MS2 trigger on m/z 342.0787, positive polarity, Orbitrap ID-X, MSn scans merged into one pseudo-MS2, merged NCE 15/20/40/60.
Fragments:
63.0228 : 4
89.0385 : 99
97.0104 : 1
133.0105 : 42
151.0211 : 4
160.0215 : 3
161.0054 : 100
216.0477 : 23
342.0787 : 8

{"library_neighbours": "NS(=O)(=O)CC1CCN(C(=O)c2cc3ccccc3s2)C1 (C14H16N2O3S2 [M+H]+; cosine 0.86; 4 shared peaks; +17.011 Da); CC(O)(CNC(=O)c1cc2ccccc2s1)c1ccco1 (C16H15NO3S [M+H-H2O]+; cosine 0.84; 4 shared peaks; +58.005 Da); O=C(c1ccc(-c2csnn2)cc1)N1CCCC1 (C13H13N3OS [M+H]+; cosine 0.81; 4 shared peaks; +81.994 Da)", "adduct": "[M+H]+", "neutral_mass": "341.0722", "candidate_formulas": "C8H19ClF2N3O5P (-1.4 ppm), C18H15NO4S (-2.2 ppm), C11H12FN7O3S (+2.3 ppm), C11H15N7O2S2 (-4.2 ppm); 51 CHNOPSFCl formulas within 5 ppm", "formula": "C18H15NO4S", "fragments": "216.0477 C12H10NOS+, 161.0054 C9H5OS+, 133.0105 C8H5S+, 63.0228 C5H3+", "smiles": "Cc1cc(OC2CN(C(=O)c3cc4ccccc4s3)C2)cc(=O)o1"}
